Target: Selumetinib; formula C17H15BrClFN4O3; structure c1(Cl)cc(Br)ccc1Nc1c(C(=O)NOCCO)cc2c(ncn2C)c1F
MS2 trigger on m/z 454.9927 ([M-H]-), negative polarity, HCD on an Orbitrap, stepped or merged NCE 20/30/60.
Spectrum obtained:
454.991 999
392.954 881
377.931 230
78.918 479
